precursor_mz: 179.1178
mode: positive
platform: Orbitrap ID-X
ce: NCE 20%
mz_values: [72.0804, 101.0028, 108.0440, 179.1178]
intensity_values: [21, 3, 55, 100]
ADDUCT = [M+H]+
FORMULA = C10H14N2O
NAME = Nikethamide
SMILES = CCN(CC)C(=O)c1cccnc1
